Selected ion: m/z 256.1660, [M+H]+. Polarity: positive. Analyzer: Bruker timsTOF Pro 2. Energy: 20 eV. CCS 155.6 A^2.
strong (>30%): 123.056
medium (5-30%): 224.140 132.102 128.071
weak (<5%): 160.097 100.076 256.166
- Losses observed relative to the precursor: CH4O (methanol) to 224.140
- So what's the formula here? C12H21N3O3
- Structural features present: amide, methoxy, pyrazole
- Best-matching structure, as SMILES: COCCN(CCOC)C(=O)c1cnn(C)c1C
